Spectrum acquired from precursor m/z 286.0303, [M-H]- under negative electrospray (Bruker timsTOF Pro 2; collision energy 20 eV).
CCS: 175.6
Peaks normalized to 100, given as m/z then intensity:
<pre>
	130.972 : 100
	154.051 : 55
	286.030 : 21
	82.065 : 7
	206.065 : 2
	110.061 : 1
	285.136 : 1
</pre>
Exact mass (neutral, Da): 287.0383. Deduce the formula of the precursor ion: C12H13ClNO3S-. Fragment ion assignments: 154.051 C7H8NO3-; 130.972 C5H4ClS-; 82.065 C5H8N-. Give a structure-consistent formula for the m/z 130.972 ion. C5H4ClS-. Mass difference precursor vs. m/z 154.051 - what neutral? C5H5ClS. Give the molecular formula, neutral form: C12H14ClNO3S. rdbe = 6. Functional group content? carboxylic acid; amide; thiophene; aryl chloride. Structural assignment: Cc1csc(C(=O)N(C2CC2)C(C)C(=O)O)c1Cl.
